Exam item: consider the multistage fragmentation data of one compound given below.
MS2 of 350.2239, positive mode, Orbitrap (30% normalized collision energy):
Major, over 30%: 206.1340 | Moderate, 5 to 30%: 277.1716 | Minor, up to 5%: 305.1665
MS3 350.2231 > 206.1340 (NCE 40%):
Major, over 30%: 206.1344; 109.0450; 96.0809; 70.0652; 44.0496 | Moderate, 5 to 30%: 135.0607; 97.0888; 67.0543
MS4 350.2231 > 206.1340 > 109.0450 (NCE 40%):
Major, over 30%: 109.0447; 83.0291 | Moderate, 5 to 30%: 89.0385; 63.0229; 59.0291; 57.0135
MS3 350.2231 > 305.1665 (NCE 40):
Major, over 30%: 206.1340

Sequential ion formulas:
C19H29FN3O2+ -(C6H12N2O2)-> C13H17FN+ -(C6H11N)-> C7H6F+
C19H29FN3O2+ -(C2H7N)-> C17H22FN2O2+
1. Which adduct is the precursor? [M+H]+
2. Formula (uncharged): C19H28FN3O2
3. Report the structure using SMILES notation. c1(F)cccc(CC2CCN(CC(=O)NC(C)C(=O)N(C)C)CC2)c1
